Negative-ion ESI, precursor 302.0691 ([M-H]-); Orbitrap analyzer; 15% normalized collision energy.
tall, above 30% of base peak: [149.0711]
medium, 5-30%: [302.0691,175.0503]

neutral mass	303.0775
formula	C15H14ClN3O2
rdbe	10
groups	amide; urea; benzene ring; aryl chloride
smiles	Cc1ccccc1C(=O)NNC(=O)Nc1ccc(Cl)cc1
